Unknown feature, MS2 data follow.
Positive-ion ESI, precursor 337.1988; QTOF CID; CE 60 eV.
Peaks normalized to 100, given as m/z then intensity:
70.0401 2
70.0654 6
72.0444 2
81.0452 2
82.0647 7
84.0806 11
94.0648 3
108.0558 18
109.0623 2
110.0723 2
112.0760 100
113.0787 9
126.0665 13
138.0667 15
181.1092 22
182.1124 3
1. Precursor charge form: [M+H]+
2. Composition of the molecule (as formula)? C15H24N6O3
3. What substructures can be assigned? amide, lactam, tertiary amine, morpholine
4. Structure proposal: C(C1CN(CC(=O)NC2CCCCNC2=O)CCO1)n1cncn1
